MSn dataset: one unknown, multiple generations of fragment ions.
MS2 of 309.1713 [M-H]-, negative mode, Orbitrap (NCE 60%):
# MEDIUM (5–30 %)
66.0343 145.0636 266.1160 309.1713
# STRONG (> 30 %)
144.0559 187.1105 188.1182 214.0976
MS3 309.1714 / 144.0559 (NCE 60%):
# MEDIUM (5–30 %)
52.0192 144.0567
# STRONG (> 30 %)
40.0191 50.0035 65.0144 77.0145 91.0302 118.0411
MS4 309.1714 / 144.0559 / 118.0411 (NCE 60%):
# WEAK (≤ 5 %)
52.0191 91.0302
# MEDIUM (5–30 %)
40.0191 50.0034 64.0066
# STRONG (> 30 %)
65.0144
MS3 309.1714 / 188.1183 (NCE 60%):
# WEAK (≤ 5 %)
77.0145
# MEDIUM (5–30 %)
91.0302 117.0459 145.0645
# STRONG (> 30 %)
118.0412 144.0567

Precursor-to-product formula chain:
C18H21N4O-, minus C10H15NO gives C8H6N3-, minus C2H2 gives C6H4N3-
C18H21N4O-, minus C7H7NO gives C11H14N3-
Q: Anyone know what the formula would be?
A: C18H22N4O
Q: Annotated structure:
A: CC(C)Cc1nc2ccc(NC(=O)C(C)n3cccc3)cc2[nH]1
